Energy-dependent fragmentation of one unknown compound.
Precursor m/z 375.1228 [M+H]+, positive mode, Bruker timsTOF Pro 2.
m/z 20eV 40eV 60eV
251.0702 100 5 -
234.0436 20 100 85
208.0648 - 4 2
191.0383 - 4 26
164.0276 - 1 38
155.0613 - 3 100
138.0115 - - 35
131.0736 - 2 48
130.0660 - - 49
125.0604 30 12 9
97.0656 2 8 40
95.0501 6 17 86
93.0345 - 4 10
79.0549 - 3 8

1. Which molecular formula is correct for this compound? C18H19ClN4O3
2. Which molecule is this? 3-[1-(2-chlorophenyl)-4-methyl-1H-pyrazol-3-yl]-1-[1-(furan-2-yl)-2-methoxyethyl]urea
3. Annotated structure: COCC(NC(=O)Nc1nn(-c2ccccc2Cl)cc1C)c1ccco1
